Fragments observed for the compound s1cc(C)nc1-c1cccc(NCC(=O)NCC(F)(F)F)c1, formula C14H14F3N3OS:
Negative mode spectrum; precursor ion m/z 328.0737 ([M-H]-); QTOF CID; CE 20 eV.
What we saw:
strong (>30%): 308.0676 [C14H12F2N3OS-]
medium (5-30%): 260.0664 [C13H11FN3S-] 268.0564 [C14H10N3OS-] 288.0618 [C14H11FN3OS-] 328.0744 [C14H13F3N3OS-]
weak (<5%): 86.0049 [C3HFNO-] 106.0110 [C3H2F2NO-] 201.0493 [C11H9N2S-] 229.0444 [C12H9N2OS-]
Collision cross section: 180.2
